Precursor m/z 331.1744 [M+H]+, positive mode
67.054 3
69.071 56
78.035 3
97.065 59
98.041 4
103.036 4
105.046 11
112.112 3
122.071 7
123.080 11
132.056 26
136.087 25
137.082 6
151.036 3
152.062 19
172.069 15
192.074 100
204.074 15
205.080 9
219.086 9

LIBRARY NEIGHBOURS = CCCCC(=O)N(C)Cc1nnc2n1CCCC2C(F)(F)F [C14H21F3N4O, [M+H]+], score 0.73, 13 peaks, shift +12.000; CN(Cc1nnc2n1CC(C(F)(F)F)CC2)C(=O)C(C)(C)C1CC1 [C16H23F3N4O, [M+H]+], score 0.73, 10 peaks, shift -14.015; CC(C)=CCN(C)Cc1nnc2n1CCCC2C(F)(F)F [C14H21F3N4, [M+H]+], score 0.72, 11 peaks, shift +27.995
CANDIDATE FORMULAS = C15H21F3N4O (+1.1 ppm), C15H29F3S2 (+2.6 ppm), C9H26N6O5S (-4.3 ppm), C14H29Cl2FN2O (+9.2 ppm), C14H23FN4O4 (-9.7 ppm); 44 CHNOPSFCl formulas within 10 ppm
FORMULA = C15H21F3N4O
SMILES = CCC1(C(=O)N(C)Cc2nnc3n2CCCC3C(F)(F)F)CC1
INSTRUMENT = Bruker timsTOF Pro 2
COLLISION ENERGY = 60 eV
CCS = 172.4
